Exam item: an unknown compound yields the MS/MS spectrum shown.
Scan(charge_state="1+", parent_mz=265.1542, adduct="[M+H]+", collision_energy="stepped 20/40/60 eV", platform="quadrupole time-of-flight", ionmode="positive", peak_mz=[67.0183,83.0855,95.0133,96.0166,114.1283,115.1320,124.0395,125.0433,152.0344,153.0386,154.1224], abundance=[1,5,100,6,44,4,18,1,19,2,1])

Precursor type [M+H]+; M(neutral) = 265.1542 - 1.0073 = 264.1469 Da.
10 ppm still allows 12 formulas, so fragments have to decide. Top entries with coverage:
C12H22F2N2S -1.0 ppm, 37%
C9H21ClN6O +1.5 ppm, 92%
C14H20N2O3 -1.8 ppm, 93%
C7H20N8OS -4.4 ppm, 85%
C10H16N8O +8.4 ppm, 89%
Best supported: C14H20N2O3, mass error -1.8 ppm, RDBE 6.
Candidate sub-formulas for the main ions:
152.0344 C7H6NO3+, loss of C7H15N
124.0395 C6H6NO2+, loss of C8H15NO
114.1283 C7H16N+, loss of C7H5NO3
95.0133 C5H3O2+, loss of C9H18N2O
83.0855 C6H11+, loss of C8H10N2O3
Substructure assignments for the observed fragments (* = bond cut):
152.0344 *C(=O)CNC(=O)c1ccoc1
124.0395 *CNC(=O)c1ccoc1
114.1283 *N(C)C1CCCCC1
95.0133 *C(=O)c1ccoc1
Top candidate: N-cyclohexyl-2-[(furan-3-yl)formamido]-N-methylacetamide, C14H20N2O3, SMILES CN(C(=O)CNC(=O)c1ccoc1)C1CCCCC1
